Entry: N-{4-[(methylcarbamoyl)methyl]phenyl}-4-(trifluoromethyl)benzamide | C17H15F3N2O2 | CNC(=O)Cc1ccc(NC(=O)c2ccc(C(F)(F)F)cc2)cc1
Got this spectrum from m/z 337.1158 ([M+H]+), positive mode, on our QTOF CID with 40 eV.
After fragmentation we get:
107.049 <9>
123.024 <5>
145.027 <13>
164.051 <15>
173.022 <100>
184.057 <4>
278.079 <4>
